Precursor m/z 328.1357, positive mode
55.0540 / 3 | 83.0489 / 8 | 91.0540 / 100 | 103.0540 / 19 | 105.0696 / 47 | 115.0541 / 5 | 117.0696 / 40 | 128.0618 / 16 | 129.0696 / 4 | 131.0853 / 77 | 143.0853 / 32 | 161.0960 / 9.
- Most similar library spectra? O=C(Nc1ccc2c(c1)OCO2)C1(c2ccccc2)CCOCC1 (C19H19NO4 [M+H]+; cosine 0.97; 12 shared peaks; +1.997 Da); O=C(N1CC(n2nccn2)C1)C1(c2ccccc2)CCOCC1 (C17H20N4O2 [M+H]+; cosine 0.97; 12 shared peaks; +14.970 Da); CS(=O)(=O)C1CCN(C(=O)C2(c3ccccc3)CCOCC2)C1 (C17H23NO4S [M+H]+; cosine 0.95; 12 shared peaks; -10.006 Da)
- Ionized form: [M+H-H2O]+
- Neutral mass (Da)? 345.1399
- Formula: C19H23NO3S
- What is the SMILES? CC(O)(CNC(=O)C1(c2ccccc2)CCOCC1)c1cccs1
- Which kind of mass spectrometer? Orbitrap ID-X
- Collision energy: NCE 60
